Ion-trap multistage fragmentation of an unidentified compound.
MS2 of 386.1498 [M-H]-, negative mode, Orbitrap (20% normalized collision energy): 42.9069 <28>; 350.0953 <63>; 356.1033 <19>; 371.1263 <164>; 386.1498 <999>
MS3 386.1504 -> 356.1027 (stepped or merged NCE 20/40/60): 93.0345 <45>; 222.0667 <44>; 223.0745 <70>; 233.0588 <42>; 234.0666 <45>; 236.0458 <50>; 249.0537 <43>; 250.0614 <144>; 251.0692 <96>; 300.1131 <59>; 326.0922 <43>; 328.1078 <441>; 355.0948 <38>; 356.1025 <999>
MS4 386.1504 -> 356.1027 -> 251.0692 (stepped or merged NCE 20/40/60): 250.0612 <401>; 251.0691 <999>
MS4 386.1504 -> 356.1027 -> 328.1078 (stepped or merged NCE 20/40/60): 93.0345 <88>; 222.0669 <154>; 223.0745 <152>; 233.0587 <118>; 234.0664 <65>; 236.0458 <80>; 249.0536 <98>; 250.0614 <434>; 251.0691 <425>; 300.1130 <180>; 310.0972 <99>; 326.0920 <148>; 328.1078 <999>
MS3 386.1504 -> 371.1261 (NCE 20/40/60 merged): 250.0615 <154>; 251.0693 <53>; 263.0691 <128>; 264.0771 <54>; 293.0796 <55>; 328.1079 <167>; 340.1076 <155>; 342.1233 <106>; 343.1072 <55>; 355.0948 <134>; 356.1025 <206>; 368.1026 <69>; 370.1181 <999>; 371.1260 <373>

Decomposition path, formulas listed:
C23H20N3O3- -(C2H6)-> C21H14N3O3- -(CO)-> C20H14N3O2-
C23H20N3O3- -(CH3)-> C22H17N3O3-
Formula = C23H21N3O3
Name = APS-2-79
Smiles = COc1cc2ncnc(Nc3ccc(Oc4ccccc4)cc3C)c2cc1OC
